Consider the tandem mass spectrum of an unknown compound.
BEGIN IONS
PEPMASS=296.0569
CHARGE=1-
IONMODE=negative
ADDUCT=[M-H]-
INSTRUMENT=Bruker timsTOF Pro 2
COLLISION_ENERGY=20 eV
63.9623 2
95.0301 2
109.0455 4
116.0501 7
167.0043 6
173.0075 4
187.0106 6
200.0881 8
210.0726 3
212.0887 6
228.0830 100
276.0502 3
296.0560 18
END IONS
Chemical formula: C14H13F2NO2S
SMILES: O=S(=O)(Cc1ccccc1F)NCc1ccc(F)cc1
Identified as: 1-(2-fluorophenyl)-N-[(4-fluorophenyl)methyl]methanesulfonamide
